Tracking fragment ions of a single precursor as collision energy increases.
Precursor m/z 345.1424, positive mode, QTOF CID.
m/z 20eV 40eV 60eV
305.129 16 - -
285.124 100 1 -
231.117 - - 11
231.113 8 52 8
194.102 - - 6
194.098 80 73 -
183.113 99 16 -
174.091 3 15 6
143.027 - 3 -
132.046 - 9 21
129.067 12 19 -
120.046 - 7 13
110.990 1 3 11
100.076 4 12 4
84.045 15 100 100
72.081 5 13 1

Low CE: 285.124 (C16H17N2O3+) most intense. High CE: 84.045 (C4H6NO+) most intense.
{"adduct": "[M+H]+", "fragments": "305.129 C16H18FN2O3+, 285.124 C16H17N2O3+, 231.113 C13H15N2O2+, 183.113 C9H15N2O2+, 174.091 C11H12NO+, 129.067 C5H9N2O2+, 100.076 C5H10NO+, 84.045 C4H6NO+", "formula": "C16H19F3N2O3", "smiles": "c1(OC(CC)CNC(=O)C2CCC(=O)N2)ccccc1C(F)(F)F", "name": "(2R)-5-oxo-N-{2-[2-(trifluoromethyl)phenoxy]butyl}pyrrolidine-2-carboxamide"}
